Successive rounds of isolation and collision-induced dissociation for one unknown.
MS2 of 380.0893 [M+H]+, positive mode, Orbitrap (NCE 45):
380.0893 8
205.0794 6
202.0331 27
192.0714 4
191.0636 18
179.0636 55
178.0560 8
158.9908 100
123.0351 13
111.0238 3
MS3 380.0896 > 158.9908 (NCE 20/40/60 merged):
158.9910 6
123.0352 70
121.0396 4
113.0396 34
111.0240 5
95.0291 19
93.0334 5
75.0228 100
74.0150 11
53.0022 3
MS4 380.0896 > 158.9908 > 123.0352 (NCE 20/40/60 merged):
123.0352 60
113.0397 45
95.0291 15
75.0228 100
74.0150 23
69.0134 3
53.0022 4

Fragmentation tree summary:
C17H19FN3O2S2+ -(C11H15N3S)-> C6H4FO2S+
{"formula": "C17H18FN3O2S2", "smiles": "Cc1nn(CCNS(=O)(=O)c2ccccc2F)c(C)c1-c1cccs1"}
